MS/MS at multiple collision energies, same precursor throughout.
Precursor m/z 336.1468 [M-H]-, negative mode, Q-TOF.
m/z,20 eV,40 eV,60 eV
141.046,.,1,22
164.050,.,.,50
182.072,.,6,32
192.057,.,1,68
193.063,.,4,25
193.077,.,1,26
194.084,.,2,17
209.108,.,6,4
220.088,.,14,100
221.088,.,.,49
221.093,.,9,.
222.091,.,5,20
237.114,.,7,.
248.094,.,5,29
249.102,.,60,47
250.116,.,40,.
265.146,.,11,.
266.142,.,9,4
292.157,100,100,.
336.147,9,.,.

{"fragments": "292.157 C17H18N5-, 248.094 C14H10N5-, 192.057 C12H6N3-, 182.072 C11H8N3-, 141.046 C9H5N2-", "formula": "C18H19N5O2", "smiles": "CC(C)n1ncc2c(C(=O)O)cc(C=Cc3cc4n(n3)CCC4)nc21"}
